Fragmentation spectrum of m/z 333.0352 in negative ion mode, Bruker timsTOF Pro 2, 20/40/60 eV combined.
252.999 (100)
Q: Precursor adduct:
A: [M-H]-
Q: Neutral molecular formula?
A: C14H15BrN4O
Q: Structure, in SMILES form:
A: O=C(CC1CC1)N(Cc1ncc[nH]1)c1cncc(Br)c1
